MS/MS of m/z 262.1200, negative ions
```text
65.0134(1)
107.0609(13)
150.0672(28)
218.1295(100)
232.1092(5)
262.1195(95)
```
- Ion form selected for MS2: [M-H]-
- Candidate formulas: C13H17N3O3 (+1.1 ppm), C11H19F2N3S (+1.9 ppm), C8H18ClN7O (+4.3 ppm), C12H22ClNO3 (-5.9 ppm), C13H20ClF2N (+7.8 ppm); 11 CHNOPSFCl formulas within 10 ppm
- Formula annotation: C13H17N3O3
- Determine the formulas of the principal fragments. 232.1092 C12H14N3O2-, 218.1295 C12H16N3O-, 150.0672 C7H8N3O-, 107.0609 C6H7N2-
- How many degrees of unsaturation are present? 7
- Functional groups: carboxylic acid; amide; pyrrolidine; pyrazole
- Proposed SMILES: CC1(C(=O)O)CCN(C(=O)c2cc(C3CC3)[nH]n2)C1
- Identified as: 1-(5-cyclopropyl-1H-pyrazole-3-carbonyl)-3-methylpyrrolidine-3-carboxylic acid
- Which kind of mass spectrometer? Bruker timsTOF Pro 2
- Which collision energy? 20/40/60 eV combined
- Collision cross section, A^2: 165.5
